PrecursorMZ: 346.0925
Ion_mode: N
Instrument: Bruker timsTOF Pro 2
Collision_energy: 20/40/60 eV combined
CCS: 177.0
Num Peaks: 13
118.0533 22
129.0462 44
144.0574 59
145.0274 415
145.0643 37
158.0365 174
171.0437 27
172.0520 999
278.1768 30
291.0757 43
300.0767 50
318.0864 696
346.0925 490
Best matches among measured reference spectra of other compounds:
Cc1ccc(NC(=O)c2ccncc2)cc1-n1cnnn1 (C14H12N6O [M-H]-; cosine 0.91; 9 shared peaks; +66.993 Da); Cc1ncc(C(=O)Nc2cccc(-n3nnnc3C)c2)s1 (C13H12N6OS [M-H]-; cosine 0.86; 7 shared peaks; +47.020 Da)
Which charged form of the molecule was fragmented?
[M-H]-
Composition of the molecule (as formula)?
C16H12F3N5O
Peak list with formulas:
145.0274 C7H4F3-
Identify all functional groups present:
amide, benzene ring, trifluoromethyl
SMILES:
c1(C)ccc(-n2cnnn2)cc1NC(=O)c1ccc(C(F)(F)F)cc1
